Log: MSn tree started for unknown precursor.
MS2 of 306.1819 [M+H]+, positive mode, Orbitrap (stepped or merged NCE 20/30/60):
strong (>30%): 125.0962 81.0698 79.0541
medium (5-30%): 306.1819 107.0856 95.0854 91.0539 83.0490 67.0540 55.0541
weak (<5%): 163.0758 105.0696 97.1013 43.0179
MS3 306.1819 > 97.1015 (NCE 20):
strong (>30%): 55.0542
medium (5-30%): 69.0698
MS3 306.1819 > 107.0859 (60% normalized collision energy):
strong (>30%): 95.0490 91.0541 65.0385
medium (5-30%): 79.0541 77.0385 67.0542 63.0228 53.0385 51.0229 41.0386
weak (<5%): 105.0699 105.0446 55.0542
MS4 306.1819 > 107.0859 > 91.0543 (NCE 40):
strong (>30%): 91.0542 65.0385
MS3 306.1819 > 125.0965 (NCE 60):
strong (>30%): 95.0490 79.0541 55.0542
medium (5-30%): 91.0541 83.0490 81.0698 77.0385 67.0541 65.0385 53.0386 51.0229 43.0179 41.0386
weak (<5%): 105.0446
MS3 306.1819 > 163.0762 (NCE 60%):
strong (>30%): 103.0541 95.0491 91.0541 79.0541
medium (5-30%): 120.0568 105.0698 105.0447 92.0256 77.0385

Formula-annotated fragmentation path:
C16H24N3O3+ -(C9H11N3O3)-> C7H13+
C16H24N3O3+ -(C8H13N3O3)-> C8H11+ -(CH4)-> C7H7+
C16H24N3O3+ -(C8H11N3O2)-> C8H13O+
C16H24N3O3+ -(C6H13N3O)-> C10H11O2+
FORMULA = C16H23N3O3
SMILES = C=CCC1(C(=O)N2CCC(c3nc(C)no3)C2)CCOCC1
